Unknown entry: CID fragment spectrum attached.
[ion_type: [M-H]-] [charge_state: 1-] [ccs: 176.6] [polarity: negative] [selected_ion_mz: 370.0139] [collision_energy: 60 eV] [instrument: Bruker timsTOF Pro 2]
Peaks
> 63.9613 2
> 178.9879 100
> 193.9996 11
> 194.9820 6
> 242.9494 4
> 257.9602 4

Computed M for [M-H]-: 370.0139 + 1.0073 = 371.0212
Formula: C13H13ClF3NO4S, +1.6 ppm, RDBE 6 (one of 161 candidates at 10 ppm).
Proposed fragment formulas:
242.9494 C7H3ClF3O2S-, loss of C6H9NO2
178.9879 C7H3ClF3-, loss of C6H9NO4S
Cleaved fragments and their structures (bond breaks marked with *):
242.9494 *S(=O)(=O)c1ccc(Cl)c(C(F)(F)F)c1
178.9879 *c1ccc(Cl)c(C(F)(F)F)c1
It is 1-[4-chloro-3-(trifluoromethyl)benzenesulfonyl]piperidine-4-carboxylic acid, C13H13ClF3NO4S; SMILES string O=C(O)C1CCN(S(=O)(=O)c2ccc(Cl)c(C(F)(F)F)c2)CC1.
